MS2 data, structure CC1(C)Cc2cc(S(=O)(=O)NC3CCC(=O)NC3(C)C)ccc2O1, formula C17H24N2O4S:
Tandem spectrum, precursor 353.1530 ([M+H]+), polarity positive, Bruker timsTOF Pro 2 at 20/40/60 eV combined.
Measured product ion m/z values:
mass/charge, height
77.039, 2.3
84.081, 2.2
91.055, 18.0
103.055, 2.6
104.062, 2.8
107.050, 3.6
117.071, 6.9
119.086, 11.1
121.065, 3.0
125.108, 2.4
126.092, 18.3
132.058, 4.1
147.081, 42.6
163.076, 25.2
175.087, 4.3
211.043, 100.0
336.128, 4.7
353.153, 35.3
Collision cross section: 188.8
